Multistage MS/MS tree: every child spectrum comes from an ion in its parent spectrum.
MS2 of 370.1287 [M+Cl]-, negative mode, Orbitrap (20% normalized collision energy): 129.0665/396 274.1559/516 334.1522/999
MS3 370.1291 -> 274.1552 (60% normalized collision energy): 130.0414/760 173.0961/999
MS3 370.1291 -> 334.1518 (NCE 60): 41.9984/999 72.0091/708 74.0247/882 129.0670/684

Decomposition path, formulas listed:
C15H21ClN5O4- -(ClH)-> C15H20N5O4-
FORMULA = C15H21N5O4
SMILES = NC(=O)C1CN(C(=O)Nc2ccc(N3CCOCC3)nc2)CCO1
NAME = N4-[6-(morpholin-4-yl)pyridin-3-yl]morpholine-2,4-dicarboxamide
